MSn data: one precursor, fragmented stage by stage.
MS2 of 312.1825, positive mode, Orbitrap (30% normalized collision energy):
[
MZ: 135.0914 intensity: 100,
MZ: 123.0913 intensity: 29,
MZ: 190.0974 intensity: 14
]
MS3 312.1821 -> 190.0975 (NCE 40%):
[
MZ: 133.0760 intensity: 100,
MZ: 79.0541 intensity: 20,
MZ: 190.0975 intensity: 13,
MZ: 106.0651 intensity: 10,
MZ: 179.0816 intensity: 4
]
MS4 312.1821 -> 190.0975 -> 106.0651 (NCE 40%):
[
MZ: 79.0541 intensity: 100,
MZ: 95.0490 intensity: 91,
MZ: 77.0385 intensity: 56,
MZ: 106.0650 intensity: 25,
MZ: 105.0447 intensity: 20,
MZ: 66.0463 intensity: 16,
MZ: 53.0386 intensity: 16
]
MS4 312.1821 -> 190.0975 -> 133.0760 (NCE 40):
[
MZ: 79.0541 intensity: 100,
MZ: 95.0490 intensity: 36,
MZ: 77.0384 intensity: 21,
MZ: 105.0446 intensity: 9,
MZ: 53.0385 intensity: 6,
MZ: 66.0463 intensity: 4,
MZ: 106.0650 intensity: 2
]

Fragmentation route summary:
C17H22N5O+ -(C7H10N2)-> C10H12N3O+ -(C3H4N2O)-> C7H8N+
C17H22N5O+ -(C7H10N2)-> C10H12N3O+ -(C2H3NO)-> C8H9N2+
Precursor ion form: [M+H]+
Formula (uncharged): C17H21N5O
What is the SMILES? CN(C)c1ncccc1CNC(=O)c1ncnc2c1CCCC2
